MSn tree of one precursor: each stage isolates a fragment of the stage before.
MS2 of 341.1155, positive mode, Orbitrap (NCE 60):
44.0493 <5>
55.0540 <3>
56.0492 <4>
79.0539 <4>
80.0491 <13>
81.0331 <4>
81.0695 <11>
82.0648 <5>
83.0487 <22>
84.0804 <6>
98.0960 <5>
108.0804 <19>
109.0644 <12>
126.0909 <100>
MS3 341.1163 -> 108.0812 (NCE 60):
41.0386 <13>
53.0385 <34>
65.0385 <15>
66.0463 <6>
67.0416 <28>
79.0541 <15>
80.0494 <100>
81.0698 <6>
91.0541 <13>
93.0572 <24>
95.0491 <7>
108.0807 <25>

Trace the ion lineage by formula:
C15H21N2O5S+ -(C8H11NO5S)-> C7H10N+
{"adduct": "[M+H]+", "formula": "C15H20N2O5S", "smiles": "CS(=O)(=O)c1ccc(NC(=O)N2CCCC(CC(=O)O)C2)cc1"}
